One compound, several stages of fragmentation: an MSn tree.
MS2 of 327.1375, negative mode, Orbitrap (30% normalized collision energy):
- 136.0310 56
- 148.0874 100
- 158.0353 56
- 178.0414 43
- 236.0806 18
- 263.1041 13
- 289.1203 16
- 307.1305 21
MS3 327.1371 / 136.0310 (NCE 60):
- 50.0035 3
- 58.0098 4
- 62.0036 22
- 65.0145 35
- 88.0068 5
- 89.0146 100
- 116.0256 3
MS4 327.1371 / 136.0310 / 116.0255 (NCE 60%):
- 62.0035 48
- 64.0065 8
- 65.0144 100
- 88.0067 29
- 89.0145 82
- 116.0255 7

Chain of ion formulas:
C16H16FN6O-, minus C10H13N3O gives C6H3FN3-, minus FH gives C6H2N3-
What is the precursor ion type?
[M-H]-
State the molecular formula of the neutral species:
C16H17FN6O
What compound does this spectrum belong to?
6-({[(2R,5S)-5-(3-cyclopropyl-1H-1,2,4-triazol-5-yl)oxolan-2-yl]methyl}amino)-5-fluoropyridine-3-carbonitrile
Deduced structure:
N#Cc1cnc(NCC2CCC(c3nc(C4CC4)n[nH]3)O2)c(F)c1
